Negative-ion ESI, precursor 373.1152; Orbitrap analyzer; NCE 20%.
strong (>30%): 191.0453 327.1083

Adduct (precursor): [M+HCOO]-. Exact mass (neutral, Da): 328.1172. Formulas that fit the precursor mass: C14H18F2N4OS (+0.2 ppm), C16H16N4O4 (-0.5 ppm), C12H20F3N2O3P (+1.9 ppm), C10H22Cl2N6O2 (-3.5 ppm), C13H22F2O5S (+4.3 ppm); 30 CHNOPSFCl formulas within 5 ppm. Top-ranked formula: C16H16N4O4. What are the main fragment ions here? 327.1083 C16H15N4O4-; 191.0453 C9H7N2O3-. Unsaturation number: 11.
